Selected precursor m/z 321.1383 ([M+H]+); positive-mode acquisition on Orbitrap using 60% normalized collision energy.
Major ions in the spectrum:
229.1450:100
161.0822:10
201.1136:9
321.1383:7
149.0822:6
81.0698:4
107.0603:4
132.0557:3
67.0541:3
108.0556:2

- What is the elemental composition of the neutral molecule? C15H20N4O2S
- Tentative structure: Cc1nc(N2CCCC3(CCS(=O)(=O)C3)C2)c2cc[nH]c2n1
